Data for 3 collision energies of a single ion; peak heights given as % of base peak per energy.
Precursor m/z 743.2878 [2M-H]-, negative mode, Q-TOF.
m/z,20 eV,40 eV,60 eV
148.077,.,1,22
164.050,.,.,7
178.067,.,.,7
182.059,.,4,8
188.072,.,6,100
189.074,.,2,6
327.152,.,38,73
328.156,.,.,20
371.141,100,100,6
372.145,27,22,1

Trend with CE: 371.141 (C20H20FN2O4-) dominant early, 188.072 (C11H10NO2-) dominant late.
formula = C20H21FN2O4
smiles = Cc1ccc(C(=O)NCC(=O)N(CC(=O)O)Cc2ccc(F)cc2)cc1C
